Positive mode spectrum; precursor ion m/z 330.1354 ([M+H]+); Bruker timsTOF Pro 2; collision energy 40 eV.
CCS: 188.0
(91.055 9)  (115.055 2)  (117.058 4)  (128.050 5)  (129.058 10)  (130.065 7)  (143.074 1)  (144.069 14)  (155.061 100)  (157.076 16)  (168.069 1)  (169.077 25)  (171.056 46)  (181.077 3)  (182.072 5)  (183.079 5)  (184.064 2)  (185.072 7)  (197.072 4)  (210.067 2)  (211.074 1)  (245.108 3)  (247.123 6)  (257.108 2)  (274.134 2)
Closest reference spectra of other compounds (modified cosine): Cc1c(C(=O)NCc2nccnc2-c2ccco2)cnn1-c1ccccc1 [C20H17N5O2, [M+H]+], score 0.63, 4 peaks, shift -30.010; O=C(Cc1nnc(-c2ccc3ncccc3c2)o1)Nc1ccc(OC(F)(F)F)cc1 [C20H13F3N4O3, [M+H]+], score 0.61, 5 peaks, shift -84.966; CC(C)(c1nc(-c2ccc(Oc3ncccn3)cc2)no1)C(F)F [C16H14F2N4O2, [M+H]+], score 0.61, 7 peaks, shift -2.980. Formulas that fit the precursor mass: C13H20ClF4N3 (-0.2 ppm), C11H17ClFN9 (+0.5 ppm), C19H15N5O (+1.4 ppm), C14H21FN3O3P (-7.1 ppm), C13H28ClNO2S2 (+9.5 ppm); 44 CHNOPSFCl formulas within 10 ppm. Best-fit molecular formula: C19H15N5O. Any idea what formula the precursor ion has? C19H16N5O+. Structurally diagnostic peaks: 91.055 = benzyl/tropylium. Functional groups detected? amide, benzene ring, pyridine. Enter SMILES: O=C(Nc1cccc2cnccc12)c1cn(Cc2ccccc2)nn1.
